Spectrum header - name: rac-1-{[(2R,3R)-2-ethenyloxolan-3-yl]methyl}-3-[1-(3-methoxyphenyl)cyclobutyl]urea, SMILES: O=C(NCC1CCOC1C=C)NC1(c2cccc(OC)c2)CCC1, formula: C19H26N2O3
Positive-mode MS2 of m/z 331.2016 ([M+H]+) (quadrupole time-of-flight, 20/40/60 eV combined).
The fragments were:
77.0394	9
91.0550	24
93.0708	8
103.0549	9
105.0704	7
118.0419	16
121.0654	23
128.1075	64
129.0702	8
131.0497	11
133.0653	56
141.1030	12
146.0732	21
161.0965	100
171.1132	25
331.2026	19
CCS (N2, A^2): 178.2
